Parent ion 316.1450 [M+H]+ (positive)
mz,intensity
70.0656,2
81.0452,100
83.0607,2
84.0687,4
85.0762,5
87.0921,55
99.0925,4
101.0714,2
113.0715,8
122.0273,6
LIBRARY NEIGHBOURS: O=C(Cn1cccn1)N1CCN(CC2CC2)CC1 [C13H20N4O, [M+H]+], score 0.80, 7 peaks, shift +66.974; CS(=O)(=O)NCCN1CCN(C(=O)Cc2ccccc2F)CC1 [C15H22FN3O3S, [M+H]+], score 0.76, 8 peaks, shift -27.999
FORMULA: C12H21N5O3S
GROUPS: amide, tertiary amine, sulfonamide, piperazine, pyrazole
SMILES: c1(CN2CCN(C(=O)CNS(=O)(=O)CC)CC2)cn[nH]c1
INSTRUMENT: Bruker timsTOF Pro 2
COLLISION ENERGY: 60 eV
CCS: 167.4
